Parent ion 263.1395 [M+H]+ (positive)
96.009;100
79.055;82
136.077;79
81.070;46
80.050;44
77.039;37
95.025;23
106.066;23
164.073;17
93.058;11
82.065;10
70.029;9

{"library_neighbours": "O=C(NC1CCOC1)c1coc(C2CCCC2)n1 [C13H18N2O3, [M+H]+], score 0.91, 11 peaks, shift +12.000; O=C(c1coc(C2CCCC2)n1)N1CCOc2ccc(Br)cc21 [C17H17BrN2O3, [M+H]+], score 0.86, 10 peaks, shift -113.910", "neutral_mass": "262.1317", "formula": "C14H18N2O3", "groups": "amide; morpholine", "smiles": "O=C(c1coc(C2CCCC2)n1)N1C2COCC1C2", "instrument": "Bruker timsTOF Pro 2", "collision_energy": "60 eV", "ccs": "162.2"}
